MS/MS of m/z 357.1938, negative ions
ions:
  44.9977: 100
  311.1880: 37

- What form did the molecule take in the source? [M+HCOO]-
- Anyone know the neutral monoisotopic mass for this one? 312.1950
- Write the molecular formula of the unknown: C18H24N4O
- Can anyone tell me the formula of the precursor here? C19H25N4O3-
- What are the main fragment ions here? 311.1880 C18H23N4O-
- Give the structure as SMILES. n1nn(C)c2c1CCCC2C(=O)NCCc1ccc(CC)cc1
- Instrument: Orbitrap ID-X
- Which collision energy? NCE 20%
